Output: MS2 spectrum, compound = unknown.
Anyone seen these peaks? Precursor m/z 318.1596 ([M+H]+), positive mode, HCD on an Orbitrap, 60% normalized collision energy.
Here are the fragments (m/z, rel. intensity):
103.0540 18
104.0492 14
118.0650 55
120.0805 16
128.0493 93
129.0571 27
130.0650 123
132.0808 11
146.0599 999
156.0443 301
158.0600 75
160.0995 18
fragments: 158.0600 C10H8NO+; 156.0443 C10H6NO+; 146.0599 C9H8NO+; 130.0650 C9H8N+; 128.0493 C9H6N+
formula: C20H19N3O
groups: amide, aniline nitrogen, benzene ring, pyridine, piperazine
smiles: O=C(c1cncc2ccccc12)N1CCN(c2ccccc2)CC1
